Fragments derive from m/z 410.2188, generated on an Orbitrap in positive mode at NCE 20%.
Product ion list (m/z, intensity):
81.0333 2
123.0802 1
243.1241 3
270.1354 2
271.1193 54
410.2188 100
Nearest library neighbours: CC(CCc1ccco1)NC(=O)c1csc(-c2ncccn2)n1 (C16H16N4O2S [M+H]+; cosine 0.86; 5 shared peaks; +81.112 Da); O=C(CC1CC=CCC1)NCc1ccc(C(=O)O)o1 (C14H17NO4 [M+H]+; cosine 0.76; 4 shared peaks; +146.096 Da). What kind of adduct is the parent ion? [M+H]+. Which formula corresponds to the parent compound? C22H27N5O3. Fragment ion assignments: 271.1193 C14H15N4O2+; 243.1241 C13H15N4O+. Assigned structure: Cc1noc(-c2ccc(N3CCCC(C(=O)NC(C)CCc4ccco4)C3)nc2)n1.
